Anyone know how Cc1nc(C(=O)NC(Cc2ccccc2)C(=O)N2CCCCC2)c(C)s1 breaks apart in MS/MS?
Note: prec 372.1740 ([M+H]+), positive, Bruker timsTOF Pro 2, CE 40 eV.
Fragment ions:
high (over 30%): 140.017 [C6H6NOS+]. mid (5 to 30%): 86.097 [C5H12N+] 259.090 [C14H15N2OS+]. low (up to 5%): 98.990 241.080 [C14H13N2S+].
Collision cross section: 190.1
